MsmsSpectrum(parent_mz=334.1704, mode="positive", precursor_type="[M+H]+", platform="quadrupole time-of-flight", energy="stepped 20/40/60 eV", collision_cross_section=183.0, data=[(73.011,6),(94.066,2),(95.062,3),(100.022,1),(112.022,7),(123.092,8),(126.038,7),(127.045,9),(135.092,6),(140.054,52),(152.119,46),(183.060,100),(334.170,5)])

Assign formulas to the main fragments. 183.060 C8H11N2OS+; 152.119 C8H14N3+; 140.054 C7H10NS+; 135.092 C8H11N2+; 127.045 C6H9NS+; 126.038 C6H8NS+; 123.092 C7H11N2+; 112.022 C5H6NS+
Which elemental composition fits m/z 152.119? C8H14N3+
Write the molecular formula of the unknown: C16H23N5OS
Rings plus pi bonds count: 8
Resolved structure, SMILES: C1CN(C(=O)NCC(C)c2ncc(C)s2)CC1c1cnn(C)c1
